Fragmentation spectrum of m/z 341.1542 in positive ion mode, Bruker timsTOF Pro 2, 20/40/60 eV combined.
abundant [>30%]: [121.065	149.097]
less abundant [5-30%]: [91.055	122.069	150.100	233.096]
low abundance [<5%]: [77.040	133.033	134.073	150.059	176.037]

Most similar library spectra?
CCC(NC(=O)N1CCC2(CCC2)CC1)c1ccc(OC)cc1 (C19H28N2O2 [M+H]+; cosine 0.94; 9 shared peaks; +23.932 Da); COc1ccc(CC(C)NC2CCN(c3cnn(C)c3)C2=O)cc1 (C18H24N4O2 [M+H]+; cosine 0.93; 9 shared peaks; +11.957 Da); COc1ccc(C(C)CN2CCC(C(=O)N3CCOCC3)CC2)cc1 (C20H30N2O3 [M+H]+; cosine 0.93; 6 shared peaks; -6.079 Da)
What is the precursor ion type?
[M+H]+
What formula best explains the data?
C16H24N2O4S
Anyone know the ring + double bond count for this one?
6
Molecular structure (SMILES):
CCC(NC(=O)NCC1CCS(=O)(=O)C1)c1ccc(OC)cc1
